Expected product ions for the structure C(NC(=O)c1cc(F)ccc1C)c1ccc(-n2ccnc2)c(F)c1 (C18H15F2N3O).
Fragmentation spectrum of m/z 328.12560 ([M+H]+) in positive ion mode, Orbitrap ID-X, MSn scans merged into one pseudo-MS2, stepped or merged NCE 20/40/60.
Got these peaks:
(75.02281 0.040) [C6H3+]  (107.02905 0.065) [C7H4F+]  (108.03688 0.035)  (109.04473 0.043) [C7H6F+]  (137.03966 0.093) [C8H6FO+]  (148.05557 0.361) [C9H7FN+]  (155.06020 0.052) [C10H7N2+]  (156.06801 0.075) [C10H8N2+]  (175.06664 0.288) [C10H8FN2+]  (176.07443 0.787) [C10H9FN2+]  (190.07752 0.047) [C10H9FN3+]  (328.12519 1.000) [C18H16F2N3O+]
